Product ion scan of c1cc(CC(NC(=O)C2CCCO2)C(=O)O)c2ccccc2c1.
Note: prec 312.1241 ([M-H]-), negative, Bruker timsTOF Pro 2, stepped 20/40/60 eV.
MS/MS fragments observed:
312.1245 [1.00]
141.0713 [0.77]
197.0610 [0.63]
114.0564 [0.27]
153.0712 [0.17]
268.1347 [0.11]
84.0457 [0.08]
266.1180 [0.03]
151.0552 [0.03]
CCS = 172.4
